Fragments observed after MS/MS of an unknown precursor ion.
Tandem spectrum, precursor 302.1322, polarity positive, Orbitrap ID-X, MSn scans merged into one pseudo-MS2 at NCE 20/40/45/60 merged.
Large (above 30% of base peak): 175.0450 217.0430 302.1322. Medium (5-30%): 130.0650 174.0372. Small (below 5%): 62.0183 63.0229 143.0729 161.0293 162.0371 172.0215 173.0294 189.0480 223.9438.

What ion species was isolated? [M+H]+
Enter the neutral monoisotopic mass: 301.1249
What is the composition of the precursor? C16H20N3OS+
Assign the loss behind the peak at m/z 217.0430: C5H11N
Predicted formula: C16H19N3OS
Please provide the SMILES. O=C(NCc1ccnc(-c2ccsc2)c1)NC1CCCC1
